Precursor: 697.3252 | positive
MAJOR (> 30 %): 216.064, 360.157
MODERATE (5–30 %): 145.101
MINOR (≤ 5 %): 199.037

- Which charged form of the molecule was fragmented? [2M+Na]+
- What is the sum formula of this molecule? C21H23NO3
- Interpreted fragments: 360.157 C21H23NNaO3+, 216.064 C10H11NNaO3+, 199.037 C10H8NaO3+, 145.101 C11H13+
- SMILES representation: CC1(NC(=O)CCc2ccccc2C(=O)O)CCCc2ccccc21
- Instrument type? Bruker timsTOF Pro 2
- Collision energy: 60 eV
- Collision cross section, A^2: 253.4
